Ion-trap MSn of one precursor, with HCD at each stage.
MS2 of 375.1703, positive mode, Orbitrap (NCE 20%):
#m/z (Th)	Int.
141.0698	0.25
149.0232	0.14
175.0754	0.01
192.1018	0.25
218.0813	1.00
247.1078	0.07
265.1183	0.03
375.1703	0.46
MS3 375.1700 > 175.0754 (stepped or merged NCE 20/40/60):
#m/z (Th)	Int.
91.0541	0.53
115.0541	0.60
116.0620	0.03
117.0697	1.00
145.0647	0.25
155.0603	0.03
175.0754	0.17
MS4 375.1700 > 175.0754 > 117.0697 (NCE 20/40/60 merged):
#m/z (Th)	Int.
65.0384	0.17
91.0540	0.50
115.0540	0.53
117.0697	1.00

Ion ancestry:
C23H23N2O3+ -(C12H12N2O)-> C11H11O2+ -(C2H2O2)-> C9H9+
Q: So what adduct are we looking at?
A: [M+H]+
Q: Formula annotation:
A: C23H22N2O3
Q: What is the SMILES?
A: O=C(NCc1cccc2ccccc12)N1CCC(c2ccc3c(c2)OCO3)C1
